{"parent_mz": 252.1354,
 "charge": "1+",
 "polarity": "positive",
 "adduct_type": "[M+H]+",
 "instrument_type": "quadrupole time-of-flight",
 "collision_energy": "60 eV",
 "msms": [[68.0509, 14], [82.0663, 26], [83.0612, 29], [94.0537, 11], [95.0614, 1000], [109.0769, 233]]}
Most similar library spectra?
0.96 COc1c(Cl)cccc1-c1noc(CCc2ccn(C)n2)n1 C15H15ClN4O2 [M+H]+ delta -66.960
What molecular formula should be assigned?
C12H17N3O3
What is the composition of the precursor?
C12H18N3O3+
Determine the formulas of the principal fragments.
109.0769 C6H9N2+; 95.0614 C5H7N2+
What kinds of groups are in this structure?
carboxylic acid; amide; pyrrolidine; pyrazole
Write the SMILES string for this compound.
Cn1ccc(CCC(=O)N2CCCC2C(=O)O)n1
